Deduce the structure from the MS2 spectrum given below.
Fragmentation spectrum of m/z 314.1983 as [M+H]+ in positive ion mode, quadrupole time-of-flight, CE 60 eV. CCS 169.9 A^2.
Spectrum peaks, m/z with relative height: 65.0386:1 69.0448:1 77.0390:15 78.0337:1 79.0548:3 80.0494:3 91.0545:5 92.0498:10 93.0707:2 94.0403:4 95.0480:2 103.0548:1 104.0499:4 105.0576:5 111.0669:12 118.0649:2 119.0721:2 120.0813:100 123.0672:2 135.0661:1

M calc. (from [M+H]+): 314.1983 - 1.0073 = 313.1910 Da
10 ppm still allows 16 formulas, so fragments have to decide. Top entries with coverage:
C14H24FN5O2 -1.2 ppm, 99%
C17H23N5O +2.4 ppm, 99%
C14H27N5OS -8.3 ppm, 99%
Equal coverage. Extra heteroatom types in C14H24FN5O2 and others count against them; C17H23N5O stands (+2.4 ppm, RDBE 9).
Assign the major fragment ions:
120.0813 C8H10N+, loss of C9H14N4O
111.0669 C4H7N4+, loss of C13H17NO
105.0576 C7H7N+, loss of C10H17N4O
104.0499 C7H6N+, loss of C10H18N4O
92.0498 C6H6N+, loss of C11H18N4O
91.0545 C7H7+, loss of C10H17N5O
77.0390 C6H5+, loss of C11H19N5O
Output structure c1cc(CCNc2nccc(NC3CCCOC3)n2)cnc1C, formula C17H23N5O.
